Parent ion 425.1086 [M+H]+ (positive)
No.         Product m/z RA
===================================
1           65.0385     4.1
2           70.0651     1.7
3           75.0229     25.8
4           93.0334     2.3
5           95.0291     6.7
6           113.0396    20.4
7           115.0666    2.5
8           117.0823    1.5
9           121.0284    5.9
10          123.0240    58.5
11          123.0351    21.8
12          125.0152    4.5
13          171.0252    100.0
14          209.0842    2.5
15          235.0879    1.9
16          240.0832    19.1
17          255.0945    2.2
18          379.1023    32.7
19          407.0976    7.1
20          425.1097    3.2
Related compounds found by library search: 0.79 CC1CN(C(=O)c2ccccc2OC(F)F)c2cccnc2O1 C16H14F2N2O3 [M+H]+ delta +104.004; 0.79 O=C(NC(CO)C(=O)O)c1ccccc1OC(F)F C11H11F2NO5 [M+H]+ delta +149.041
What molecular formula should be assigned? C20H19ClF2N2O4
Structure, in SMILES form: O=C(c1ccccc1OC(F)F)N1CCN(C(=O)C(O)c2ccccc2Cl)CC1
Which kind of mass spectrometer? Orbitrap ID-X, MSn scans merged into one pseudo-MS2
Collision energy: merged NCE 15/20/40/60
